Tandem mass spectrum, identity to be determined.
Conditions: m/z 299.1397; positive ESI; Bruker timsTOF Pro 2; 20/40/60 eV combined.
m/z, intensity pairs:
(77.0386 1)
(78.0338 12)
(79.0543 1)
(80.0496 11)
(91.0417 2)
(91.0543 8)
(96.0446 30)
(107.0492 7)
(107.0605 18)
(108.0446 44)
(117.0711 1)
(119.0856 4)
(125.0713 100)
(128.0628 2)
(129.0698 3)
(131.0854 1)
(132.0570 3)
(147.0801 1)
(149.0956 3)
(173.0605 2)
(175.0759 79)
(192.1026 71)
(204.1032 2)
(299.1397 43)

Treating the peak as [M+H]+ leaves a neutral of 299.1397 - 1.0073 = 298.1324 Da.
Entry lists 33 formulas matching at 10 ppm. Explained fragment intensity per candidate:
C10H18N8OS 0.0 ppm, 100%
C14H19FN2O4 -1.5 ppm, 100%
C17H18N2O3 +2.3 ppm, 100%
C12H19ClN6O +5.2 ppm, 100%
Equal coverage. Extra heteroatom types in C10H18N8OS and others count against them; C17H18N2O3 stands (+2.3 ppm, RDBE 10).
Formulas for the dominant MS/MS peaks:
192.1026 C11H14NO2+, loss of C6H5NO
175.0759 C11H11O2+, loss of C6H8N2O
125.0713 C6H9N2O+, loss of C11H10O2
108.0446 C6H6NO+, loss of C11H13NO2
107.0605 C6H7N2+, loss of C11H12O3
96.0446 C5H6NO+, loss of C12H13NO2
78.0338 C5H4N+, loss of C12H15NO3
Identified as 1-hydroxy-N-[(6-hydroxypyridin-3-yl)methyl]-5,6,7,8-tetrahydronaphthalene-2-carboxamide (C17H18N2O3); SMILES: O=C(NCc1ccc(O)nc1)c1ccc2c(c1O)CCCC2
